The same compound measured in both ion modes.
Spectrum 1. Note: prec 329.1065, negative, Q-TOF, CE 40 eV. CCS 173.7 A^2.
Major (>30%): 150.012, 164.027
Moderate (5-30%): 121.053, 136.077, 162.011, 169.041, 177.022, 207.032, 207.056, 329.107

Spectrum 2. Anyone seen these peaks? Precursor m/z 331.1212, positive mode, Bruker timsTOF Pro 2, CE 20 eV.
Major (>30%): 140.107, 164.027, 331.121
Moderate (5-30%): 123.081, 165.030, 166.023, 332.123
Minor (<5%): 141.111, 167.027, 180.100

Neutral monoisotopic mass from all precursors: 330.1138 from 329.1065 as [M-H]-, 330.1139 from 331.1212 as [M+H]+.
Formula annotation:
C18H19ClN2O2
Peak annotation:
from the [M+H]+ precursor, 180.100 C10H14NO2+; 164.027 C9H7ClN+; 140.107 C8H14NO+; 123.081 C8H11O+
Structure, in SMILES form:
C#CC(NC(=O)Cc1c[nH]c2cccc(Cl)c12)C1CCOCC1
Assigned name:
2-(4-chloro-1H-indol-3-yl)-N-[1-(oxan-4-yl)prop-2-yn-1-yl]acetamide
